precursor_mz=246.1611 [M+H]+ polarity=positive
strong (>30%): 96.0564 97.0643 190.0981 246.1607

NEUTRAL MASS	245.1528
CANDIDATE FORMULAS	C13H24ClNO (-3.3 ppm), C14H19N3O (+4.1 ppm), C9H19F4N3 (+9.4 ppm), C11H23N3OS (-9.6 ppm); 6 CHNOPSFCl formulas within 10 ppm
FORMULA	C14H19N3O
PRECURSOR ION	C14H20N3O+
NEUTRAL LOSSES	C4H8 (butene) to 190.0981
SMILES	Cn1ncnc1COc1ccccc1C(C)(C)C
INSTRUMENT	Bruker timsTOF Pro 2
COLLISION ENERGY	20 eV
CCS	160.6
